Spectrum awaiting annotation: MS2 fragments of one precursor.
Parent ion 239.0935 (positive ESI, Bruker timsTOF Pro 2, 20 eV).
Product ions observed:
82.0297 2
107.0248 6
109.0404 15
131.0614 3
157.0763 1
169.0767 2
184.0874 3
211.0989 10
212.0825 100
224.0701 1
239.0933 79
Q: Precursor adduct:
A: [M+H]+
Q: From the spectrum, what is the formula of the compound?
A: C13H10N4O
Q: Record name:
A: N-(2-cyanophenyl)-N-methylpyrimidine-5-carboxamide
Q: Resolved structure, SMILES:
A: CN(C(=O)c1cncnc1)c1ccccc1C#N
